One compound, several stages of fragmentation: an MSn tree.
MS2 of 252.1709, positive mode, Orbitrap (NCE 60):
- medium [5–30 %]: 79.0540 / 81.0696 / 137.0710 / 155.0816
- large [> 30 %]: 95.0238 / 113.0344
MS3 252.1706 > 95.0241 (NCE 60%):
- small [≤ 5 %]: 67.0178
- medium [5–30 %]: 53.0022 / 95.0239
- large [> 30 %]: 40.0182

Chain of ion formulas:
C13H22N3O2+ -(C9H19NO)-> C4H3N2O+
- Precursor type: [M+H]+
- Which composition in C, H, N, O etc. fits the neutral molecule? C13H21N3O2
- What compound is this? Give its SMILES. CC(C)n1ccc(C(=O)NCC2CCCCO2)n1
